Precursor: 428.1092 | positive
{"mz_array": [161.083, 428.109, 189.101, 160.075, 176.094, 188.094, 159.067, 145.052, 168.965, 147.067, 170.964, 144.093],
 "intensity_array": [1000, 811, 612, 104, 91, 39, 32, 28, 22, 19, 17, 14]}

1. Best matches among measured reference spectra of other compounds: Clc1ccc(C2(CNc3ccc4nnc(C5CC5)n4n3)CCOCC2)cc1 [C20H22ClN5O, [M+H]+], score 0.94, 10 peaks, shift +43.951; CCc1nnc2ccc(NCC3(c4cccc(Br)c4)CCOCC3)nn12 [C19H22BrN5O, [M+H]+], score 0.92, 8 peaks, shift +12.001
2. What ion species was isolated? [M+H]+
3. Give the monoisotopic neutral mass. 427.1008
4. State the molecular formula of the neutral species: C20H22BrN5O
5. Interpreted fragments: 188.094 C9H10N5+, 176.094 C8H10N5+, 161.083 C8H9N4+, 159.067 C8H7N4+
6. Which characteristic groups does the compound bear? benzene ring; aryl bromide
7. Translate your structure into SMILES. Brc1cccc(C2(CNc3ccc4nnc(C5CC5)n4n3)CCOCC2)c1
8. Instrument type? Bruker timsTOF Pro 2
9. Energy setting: 40 eV
10. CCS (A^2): 192.0
